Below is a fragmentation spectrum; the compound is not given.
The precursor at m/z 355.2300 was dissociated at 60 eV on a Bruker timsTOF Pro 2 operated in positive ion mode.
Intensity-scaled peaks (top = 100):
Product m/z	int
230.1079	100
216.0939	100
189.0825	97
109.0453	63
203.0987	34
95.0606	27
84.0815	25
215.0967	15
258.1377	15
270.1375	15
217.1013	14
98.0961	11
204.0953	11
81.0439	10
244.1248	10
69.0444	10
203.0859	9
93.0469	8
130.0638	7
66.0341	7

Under [M+H]+, neutral M equals 355.2300 - 1.0073 = 354.2227 Da.
Searched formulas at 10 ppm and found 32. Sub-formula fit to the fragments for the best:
C21H27FN4 +2.1 ppm, 88%
C14H35N4O2PS +2.5 ppm, 48%
C11H25F3N10 +3.2 ppm, 76%
C13H31FN6O2S +4.0 ppm, 54%
C16H30N6OS +7.2 ppm, 78%
Peak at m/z 109.0453: consistent with C7H6F+ from C21H27FN4, impossible for C16H30N6OS.
Note: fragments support C21H27FN4 best. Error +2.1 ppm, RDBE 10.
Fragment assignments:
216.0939 C12H11FN3+, loss of C9H17N
189.0825 C11H10FN2+, loss of C10H18N2
109.0453 C7H6F+, loss of C14H22N4; fluorobenzyl
95.0606 C5H7N2+, loss of C16H21FN2
84.0815 C5H10N+, loss of C16H18FN3
Fragment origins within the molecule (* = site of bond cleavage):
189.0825 *c1ccnc(Cc2ccc(F)cc2)n1
109.0453 *Cc1ccc(F)cc1
95.0606 *Cc1nccc(*)n1
The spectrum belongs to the C21H27FN4 compound CC1CN(c2ccnc(Cc3ccc(F)cc3)n2)CCN(C2CCC2)C1.
